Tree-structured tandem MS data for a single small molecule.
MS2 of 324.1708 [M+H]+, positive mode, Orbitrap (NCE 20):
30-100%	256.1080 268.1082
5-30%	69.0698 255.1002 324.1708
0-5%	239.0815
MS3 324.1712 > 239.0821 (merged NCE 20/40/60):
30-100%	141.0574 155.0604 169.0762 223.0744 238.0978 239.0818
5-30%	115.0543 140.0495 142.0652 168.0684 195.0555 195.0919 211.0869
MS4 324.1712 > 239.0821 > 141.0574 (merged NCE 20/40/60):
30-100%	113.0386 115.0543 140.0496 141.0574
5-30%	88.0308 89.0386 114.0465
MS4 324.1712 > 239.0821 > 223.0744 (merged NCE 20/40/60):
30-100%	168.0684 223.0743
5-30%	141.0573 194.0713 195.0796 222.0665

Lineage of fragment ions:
C19H22N3O2+ -(C5H11N)-> C14H11N2O2+ -(C4H4NO2)-> C10H7N+
Formula: C19H21N3O2
Class: Carboxylic acids and derivatives / Amino acids, peptides, and analogues
Smiles: C=CC(C)(C)c1[nH]c2ccccc2c1C=C1NC(=O)C(C)NC1=O
Name: neoechinulin A
